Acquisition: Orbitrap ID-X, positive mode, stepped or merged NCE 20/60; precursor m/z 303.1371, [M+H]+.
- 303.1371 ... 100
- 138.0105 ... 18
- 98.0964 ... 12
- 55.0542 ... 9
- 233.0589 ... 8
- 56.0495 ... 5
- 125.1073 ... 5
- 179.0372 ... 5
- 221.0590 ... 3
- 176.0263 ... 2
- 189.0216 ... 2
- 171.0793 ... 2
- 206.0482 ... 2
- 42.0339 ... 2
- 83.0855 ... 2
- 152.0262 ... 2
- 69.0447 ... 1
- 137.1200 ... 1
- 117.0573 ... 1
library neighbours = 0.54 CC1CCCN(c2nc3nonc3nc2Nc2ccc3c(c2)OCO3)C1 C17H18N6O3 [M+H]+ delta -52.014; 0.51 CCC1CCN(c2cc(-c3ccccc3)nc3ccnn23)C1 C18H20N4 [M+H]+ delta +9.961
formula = C16H19ClN4
precursor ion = C16H20ClN4+
rdbe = 9
smiles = Cc1nnc(-c2cccc(Cl)c2)nc1N1CCC(C)CC1
